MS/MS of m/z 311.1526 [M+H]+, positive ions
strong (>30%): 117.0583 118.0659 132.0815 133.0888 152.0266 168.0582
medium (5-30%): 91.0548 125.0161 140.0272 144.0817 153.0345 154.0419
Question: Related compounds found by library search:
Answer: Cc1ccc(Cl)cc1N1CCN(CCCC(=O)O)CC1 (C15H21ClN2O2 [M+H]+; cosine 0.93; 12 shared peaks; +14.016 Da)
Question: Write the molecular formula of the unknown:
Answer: C16H23ClN2O2
Question: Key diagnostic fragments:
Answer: 125.0161 = chlorobenzyl
Question: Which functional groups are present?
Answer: carboxylic acid, tertiary amine, aniline nitrogen, benzene ring, piperazine, aryl chloride
Question: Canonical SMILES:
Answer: Cc1ccc(Cl)cc1N1CCN(CCCCC(=O)O)CC1
Question: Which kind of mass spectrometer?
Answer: Bruker timsTOF Pro 2
Question: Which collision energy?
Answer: 60 eV
Question: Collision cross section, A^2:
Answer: 177.5
